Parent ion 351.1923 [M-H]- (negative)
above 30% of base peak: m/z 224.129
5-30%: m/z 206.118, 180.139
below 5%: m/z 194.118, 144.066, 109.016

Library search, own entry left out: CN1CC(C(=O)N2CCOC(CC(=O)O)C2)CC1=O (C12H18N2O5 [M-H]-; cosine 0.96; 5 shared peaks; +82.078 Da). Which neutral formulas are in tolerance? C18H28N2O5 (-0.7 ppm), C11H26ClFN10 (-5.3 ppm), C19H26F2N2O2 (+9.5 ppm); 36 CHNOPSFCl formulas within 10 ppm. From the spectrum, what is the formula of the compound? C18H28N2O5. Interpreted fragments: 224.129 C12H18NO3-; 206.118 C12H16NO2-; 194.118 C11H16NO2-; 180.139 C11H18NO-. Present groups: carboxylic acid; amide; lactam; morpholine. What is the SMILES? CC1CCC(N2CC(C(=O)N3CCOC(CC(=O)O)C3)CC2=O)CC1. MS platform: Bruker timsTOF Pro 2. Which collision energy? 40 eV. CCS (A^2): 207.3.
